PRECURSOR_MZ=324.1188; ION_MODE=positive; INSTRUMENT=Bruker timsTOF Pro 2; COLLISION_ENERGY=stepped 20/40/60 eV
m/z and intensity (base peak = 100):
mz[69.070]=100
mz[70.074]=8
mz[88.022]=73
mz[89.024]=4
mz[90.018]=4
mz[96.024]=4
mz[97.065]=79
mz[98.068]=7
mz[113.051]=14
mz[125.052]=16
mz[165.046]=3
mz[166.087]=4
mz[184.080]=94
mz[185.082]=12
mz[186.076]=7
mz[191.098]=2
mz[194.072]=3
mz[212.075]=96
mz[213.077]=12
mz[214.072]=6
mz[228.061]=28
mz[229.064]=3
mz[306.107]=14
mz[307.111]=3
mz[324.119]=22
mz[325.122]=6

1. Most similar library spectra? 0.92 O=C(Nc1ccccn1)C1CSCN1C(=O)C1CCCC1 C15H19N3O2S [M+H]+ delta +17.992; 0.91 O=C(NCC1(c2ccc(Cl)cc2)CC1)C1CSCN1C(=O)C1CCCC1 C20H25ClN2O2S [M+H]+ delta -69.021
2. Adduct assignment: [M+H]+
3. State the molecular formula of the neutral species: C15H18FN3O2S
4. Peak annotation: 212.075 C10H14NO2S+, 97.065 C6H9O+, 69.070 C5H9+
5. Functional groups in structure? amide, thioether, pyridine, aryl fluoride
6. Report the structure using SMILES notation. O=C(Nc1ccc(F)cn1)C1CSCN1C(=O)C1CCCC1
